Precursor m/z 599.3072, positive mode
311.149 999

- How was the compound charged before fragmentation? [2M+Na]+
- What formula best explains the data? C15H20N4O2
- Note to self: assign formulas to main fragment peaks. 311.149 C15H20N4NaO2+
- Hydrogen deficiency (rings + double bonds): 8
- Instrument: Bruker timsTOF Pro 2
- Energy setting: 20 eV
- Collision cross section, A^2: 232.5
